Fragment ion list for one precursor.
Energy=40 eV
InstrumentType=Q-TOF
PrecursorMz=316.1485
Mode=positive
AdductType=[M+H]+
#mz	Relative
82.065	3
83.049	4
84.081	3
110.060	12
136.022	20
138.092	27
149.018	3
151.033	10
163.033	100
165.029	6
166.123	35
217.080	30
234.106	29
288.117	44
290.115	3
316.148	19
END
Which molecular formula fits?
C17H21N3OS
Connectivity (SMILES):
O=C(NC1CCN(c2snc3ccccc23)CC1)C1CCC1
